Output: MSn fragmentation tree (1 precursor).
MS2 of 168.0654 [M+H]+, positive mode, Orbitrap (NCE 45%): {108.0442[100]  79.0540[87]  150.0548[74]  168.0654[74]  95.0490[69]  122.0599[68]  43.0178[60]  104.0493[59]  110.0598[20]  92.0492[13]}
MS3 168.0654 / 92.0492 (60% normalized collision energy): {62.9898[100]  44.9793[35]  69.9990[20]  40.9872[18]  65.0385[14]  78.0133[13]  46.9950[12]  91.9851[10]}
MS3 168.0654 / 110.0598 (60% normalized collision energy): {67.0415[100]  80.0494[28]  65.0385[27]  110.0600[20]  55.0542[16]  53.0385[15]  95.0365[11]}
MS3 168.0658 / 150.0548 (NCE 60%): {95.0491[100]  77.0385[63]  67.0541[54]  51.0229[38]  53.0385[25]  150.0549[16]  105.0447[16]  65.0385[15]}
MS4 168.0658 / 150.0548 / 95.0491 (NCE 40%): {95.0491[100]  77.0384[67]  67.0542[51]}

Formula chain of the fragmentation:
C8H10NO3+, minus C2H4O3 gives C6H6N+
C8H10NO3+, minus C2H2O2 gives C6H8NO+
C8H10NO3+, minus H2O gives C8H8NO2+, minus C2HNO gives C6H7O+
- Molecular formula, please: C8H9NO3
- Proposed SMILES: c1(C)[nH]c(=O)cc(C)c1C(=O)O
